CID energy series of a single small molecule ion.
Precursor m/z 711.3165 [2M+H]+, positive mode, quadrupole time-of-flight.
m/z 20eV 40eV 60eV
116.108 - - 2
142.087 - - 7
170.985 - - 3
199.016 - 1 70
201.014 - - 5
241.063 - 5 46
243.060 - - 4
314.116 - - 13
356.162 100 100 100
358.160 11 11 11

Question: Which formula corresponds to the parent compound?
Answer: C18H26ClNO4
Question: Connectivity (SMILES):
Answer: CCCOc1c(Cl)cc(C(=O)N2CC(C)C(CO)C2)cc1OCC
Question: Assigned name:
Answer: [(3S,4S)-1-(3-chloro-5-ethoxy-4-propoxybenzoyl)-4-methylpyrrolidin-3-yl]methanol
